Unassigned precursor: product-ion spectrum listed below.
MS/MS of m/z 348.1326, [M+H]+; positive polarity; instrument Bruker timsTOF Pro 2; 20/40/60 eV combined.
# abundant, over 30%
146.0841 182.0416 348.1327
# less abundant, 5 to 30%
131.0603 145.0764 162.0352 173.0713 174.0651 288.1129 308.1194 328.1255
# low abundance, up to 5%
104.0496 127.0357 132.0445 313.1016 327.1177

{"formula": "C18H16F3N3O", "smiles": "Cc1ccc(NC(=O)c2ccc3c(c2)nc(C)n3C)cc1C(F)(F)F"}
